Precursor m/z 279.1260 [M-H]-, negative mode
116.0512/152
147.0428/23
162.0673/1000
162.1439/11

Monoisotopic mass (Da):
280.1324
Formula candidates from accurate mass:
C16H16N4O (+3.1 ppm), C15H20O5 (+7.9 ppm), C9H13FN10 (+8.6 ppm), C13H20N4OS (-8.9 ppm); 21 CHNOPSFCl formulas within 10 ppm
Based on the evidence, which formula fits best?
C16H16N4O
Label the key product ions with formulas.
162.0673 C8H8N3O-; 116.0512 C8H6N-
Determine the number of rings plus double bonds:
11
Deduced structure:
Cc1ccc(C(=O)Nc2[nH]nc(C3CC3)c2C)cc1C#N
Instrument:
Bruker timsTOF Pro 2
Collision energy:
40 eV
CCS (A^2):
172.6
